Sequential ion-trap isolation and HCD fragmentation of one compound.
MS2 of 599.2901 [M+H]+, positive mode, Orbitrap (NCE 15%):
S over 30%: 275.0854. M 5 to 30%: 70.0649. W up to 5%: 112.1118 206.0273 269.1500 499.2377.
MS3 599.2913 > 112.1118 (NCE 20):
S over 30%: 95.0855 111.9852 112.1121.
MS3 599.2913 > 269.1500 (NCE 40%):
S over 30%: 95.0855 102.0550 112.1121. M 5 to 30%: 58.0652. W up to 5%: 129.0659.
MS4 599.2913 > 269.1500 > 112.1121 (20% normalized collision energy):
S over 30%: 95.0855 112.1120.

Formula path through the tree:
C31H43N4O6S+ -(C24H29N3O6S)-> C7H14N+
C31H43N4O6S+ -(C18H22N2O2S)-> C13H21N2O4+ -(C6H7NO4)-> C7H14N+
{"formula": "C31H42N4O6S", "name": "cIAP1 ligand 1", "smiles": "CC(C(=O)NC(C(=O)N1CCCC1c1nc(C(=O)c2cccc(O)c2)cs1)C1CCCCC1)N(C)C(=O)OC(C)(C)C"}
